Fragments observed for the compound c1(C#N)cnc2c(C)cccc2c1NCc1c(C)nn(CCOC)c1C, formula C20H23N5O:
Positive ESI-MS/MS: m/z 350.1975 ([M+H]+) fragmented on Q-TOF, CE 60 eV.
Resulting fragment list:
> 30 %	109.0761	181.0638
5–30 %	82.0648	96.0809	118.0676	123.0923	135.0920	154.0545	167.1175	180.0568	195.0797	196.0853
≤ 5 %	93.0582	94.0666	97.0764	153.0435	168.0669	169.0756	194.0715	196.1021
